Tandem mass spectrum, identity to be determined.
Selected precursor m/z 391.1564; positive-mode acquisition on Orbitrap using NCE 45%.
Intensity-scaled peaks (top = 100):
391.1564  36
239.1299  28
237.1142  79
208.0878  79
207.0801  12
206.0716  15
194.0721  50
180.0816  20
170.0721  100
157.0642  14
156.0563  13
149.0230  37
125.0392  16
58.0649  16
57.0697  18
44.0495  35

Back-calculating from [M+H]+, 391.1564 - 1.0073 yields a neutral mass of 390.1491 Da.
65 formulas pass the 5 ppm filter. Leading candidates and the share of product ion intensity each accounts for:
C13H21F2N8O2P -0.5 ppm, 100%
C14H21ClF2N8O -0.9 ppm, 97%
C14H23FN6O4S +1.5 ppm, 100%
C25H18N4O +2.7 ppm, 93%
C19H20F2N4O3 -3.1 ppm, 100%
Candidate C19H20F2N4O3 preferred (-3.1 ppm, RDBE 11); candidates such as C13H21F2N8O2P achieve the same coverage only with more heteroatom kinds.
Main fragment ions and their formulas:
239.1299 C11H16FN4O+, loss of C8H5FO2
237.1142 C11H14FN4O+, loss of C8H7FO2
208.0878 C10H11FN3O+, loss of C9H10FNO2
194.0721 C9H9FN3O+, loss of C10H12FNO2
180.0816 C10H11FNO+, loss of C9H10FN3O2
170.0721 C7H9FN3O+, loss of C12H12FNO2
44.0495 C2H6N+, loss of C17H15F2N3O3
Likely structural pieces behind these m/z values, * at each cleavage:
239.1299 *N1CC2CN(c3nc(C)c(F)c(=O)[nH]3)CC2C1
237.1142 *N1CC2CN(c3nc(C)c(F)c(=O)[nH]3)CC2C1
194.0721 *C1CN(c2nc(C)c(F)c(=O)[nH]2)CC1*
170.0721 *CN(C*)c1nc(C)c(F)c(=O)[nH]1
Confirmed: Cc1nc(N2CC3CN(C(=O)COc4ccccc4F)CC3C2)[nH]c(=O)c1F (C19H20F2N4O3).
